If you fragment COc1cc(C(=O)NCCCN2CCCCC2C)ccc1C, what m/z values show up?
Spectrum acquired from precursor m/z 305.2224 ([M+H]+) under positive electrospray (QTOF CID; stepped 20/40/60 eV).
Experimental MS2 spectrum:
91.0549[24%] "C7H7+";121.0657[17%] "C8H9O+";149.0607[100%] "C9H9O2+";206.1181[53%] "C12H16NO2+";305.2223[72%] "C18H29N2O2+"
CCS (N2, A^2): 177.1
